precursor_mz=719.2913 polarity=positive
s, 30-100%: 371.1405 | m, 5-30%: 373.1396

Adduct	[2M+Na]+
Formula	C18H24N2O3S
Precursor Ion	C36H48N4NaO6S2+
Instrument	Bruker timsTOF Pro 2
Collision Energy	60 eV
Ccs	264.4
